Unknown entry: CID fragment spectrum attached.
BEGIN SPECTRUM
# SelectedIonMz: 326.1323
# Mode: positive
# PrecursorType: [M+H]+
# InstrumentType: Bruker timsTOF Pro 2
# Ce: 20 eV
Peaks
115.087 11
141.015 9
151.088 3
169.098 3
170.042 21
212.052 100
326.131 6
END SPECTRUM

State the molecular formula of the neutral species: C15H17F2N3O3. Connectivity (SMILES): N(CCC(=O)NC1CCN(C)C1=O)C(=O)c1ccc(F)cc1F. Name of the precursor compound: 3-[(2,4-difluorophenyl)formamido]-N-(1-methyl-2-oxopyrrolidin-3-yl)propanamide.
